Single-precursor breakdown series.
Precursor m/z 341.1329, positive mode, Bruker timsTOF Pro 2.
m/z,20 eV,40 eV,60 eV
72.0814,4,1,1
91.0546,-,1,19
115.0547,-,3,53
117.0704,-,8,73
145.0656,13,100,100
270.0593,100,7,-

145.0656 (C10H9O+) becomes the base peak at high energy, while 270.0593 (C15H12NO2S+) holds that role at low energy.
Q: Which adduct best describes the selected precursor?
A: [M+H]+
Q: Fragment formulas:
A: 270.0593 C15H12NO2S+; 145.0656 C10H9O+; 117.0704 C9H9+; 115.0547 C9H7+; 91.0546 C7H7+
Q: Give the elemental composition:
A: C19H20N2O2S
Q: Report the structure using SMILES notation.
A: CN(C(=O)c1ccsc1NC(=O)c1ccc2c(c1)CCC2)C1CC1
